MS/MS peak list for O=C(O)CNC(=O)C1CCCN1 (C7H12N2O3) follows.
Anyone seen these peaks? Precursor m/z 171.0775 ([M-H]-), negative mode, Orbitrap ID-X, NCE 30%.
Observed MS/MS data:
58.0294 65
74.0243 66
99.0559 65
125.0716 61
127.0872 100
171.0770 97
